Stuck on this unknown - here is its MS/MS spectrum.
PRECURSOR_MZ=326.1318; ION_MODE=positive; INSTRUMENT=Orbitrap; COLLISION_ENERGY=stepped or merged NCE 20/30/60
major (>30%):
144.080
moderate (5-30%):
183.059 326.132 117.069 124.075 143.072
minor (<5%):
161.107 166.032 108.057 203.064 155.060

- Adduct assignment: [M+H]+
- Which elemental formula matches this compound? C18H19N3OS
- 2D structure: c1cccc2c(CCNC(=S)Nc3ccc(OC)cc3)c[nH]c12
